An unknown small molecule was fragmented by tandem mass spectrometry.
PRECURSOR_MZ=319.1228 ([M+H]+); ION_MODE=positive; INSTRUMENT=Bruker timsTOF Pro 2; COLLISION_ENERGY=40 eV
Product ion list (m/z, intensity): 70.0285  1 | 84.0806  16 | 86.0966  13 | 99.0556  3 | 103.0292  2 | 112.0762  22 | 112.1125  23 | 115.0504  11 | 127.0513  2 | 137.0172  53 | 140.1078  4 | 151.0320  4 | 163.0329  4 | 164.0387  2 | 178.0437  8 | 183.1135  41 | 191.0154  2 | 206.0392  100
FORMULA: C15H18N4O2S
SMILES: CC(NC(=O)c1nc2cccnc2s1)C(=O)N1CCCCC1
